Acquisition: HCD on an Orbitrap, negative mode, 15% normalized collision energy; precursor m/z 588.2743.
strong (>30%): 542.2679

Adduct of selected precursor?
[M+HCOO]-
Proposed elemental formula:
C27H35F2N7O3
List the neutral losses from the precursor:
CH2O2 (formic acid from the adduct) to 542.2679
What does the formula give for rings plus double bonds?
13
Proposed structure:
n1cc2c(nc1Nc1ccc(C(=O)NC3CCN(C)CC3)cc1OC)N(C1CCCC1)CC(F)(F)C(=O)N2C
